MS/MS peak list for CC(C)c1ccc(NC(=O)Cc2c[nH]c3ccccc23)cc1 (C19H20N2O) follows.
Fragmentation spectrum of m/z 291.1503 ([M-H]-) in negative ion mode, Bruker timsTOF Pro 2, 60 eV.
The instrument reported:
High (> 30 %): 134.0974 [C9H12N-], 118.0664 [C8H8N-], 128.0502 [C9H6N-]
Mid (5–30 %): 130.0662 [C9H8N-], 116.0501 [C8H6N-]
